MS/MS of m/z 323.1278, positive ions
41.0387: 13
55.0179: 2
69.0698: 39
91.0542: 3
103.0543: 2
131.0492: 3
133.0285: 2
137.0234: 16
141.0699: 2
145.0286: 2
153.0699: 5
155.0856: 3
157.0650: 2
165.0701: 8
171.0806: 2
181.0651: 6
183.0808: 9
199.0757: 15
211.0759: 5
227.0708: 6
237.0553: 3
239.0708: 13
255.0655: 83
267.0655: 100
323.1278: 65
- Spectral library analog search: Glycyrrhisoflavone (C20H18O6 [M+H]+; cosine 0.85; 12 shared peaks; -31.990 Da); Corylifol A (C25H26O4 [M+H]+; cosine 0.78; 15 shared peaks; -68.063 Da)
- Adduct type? [M+H]+
- What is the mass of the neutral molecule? 322.1205
- Molecular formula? C20H18O4
- Neutral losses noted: C4H8 (butene) to 267.0655; C5H8 (isoprene (C5H8)) to 255.0655
- How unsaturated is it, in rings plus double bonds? 12
- What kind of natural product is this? Shikimates and Phenylpropanoids > Isoflavonoids
- Structure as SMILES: CC(C)=CCc1cc(-c2coc3cc(O)ccc3c2=O)ccc1O
- Which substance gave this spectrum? Neobavaisoflavone
- Occurs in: Cullen corylifolium, Erythrina sigmoidea, among others
- Which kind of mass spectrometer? Orbitrap ID-X
- Collision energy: merged NCE 20/30/60
